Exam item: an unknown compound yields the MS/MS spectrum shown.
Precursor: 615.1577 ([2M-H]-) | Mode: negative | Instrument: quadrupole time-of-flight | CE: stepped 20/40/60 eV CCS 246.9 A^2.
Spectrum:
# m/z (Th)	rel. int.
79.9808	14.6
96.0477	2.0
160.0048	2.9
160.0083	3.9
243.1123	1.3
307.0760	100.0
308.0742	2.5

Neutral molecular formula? C14H16N2O4S
Top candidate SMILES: CCc1ccc(NC(=O)c2cc(S(N)(=O)=O)c(C)o2)cc1
Known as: N-(4-ethylphenyl)-5-methyl-4-sulfamoylfuran-2-carboxamide
